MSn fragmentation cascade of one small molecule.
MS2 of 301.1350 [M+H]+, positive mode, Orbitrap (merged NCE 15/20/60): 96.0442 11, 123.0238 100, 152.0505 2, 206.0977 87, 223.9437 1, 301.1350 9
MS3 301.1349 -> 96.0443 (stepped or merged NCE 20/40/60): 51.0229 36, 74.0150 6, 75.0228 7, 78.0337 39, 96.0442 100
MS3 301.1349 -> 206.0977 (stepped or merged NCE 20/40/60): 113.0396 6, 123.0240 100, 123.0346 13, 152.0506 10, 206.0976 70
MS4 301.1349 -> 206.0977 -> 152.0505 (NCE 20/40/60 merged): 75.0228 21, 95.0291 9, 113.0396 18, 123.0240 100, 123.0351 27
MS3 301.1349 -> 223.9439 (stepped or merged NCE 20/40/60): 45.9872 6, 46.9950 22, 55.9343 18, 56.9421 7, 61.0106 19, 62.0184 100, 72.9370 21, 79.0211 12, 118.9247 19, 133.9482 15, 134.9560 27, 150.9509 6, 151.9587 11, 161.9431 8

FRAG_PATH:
C17H18FN2O2+ -(C12H12FNO)-> C5H6NO+
C17H18FN2O2+ -(C5H5NO)-> C12H13FNO+ -(C4H6)-> C8H7FNO+
Suggest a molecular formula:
C17H17FN2O2
What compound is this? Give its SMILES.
O=C(c1ccccc1F)N1CCC(Oc2ccccn2)CC1
